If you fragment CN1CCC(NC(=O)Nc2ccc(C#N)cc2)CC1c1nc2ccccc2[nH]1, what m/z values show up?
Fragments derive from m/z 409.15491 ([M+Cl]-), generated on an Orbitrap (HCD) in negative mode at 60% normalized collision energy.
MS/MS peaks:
41.99799 3
117.04516 21
212.11854 3
229.14491 100
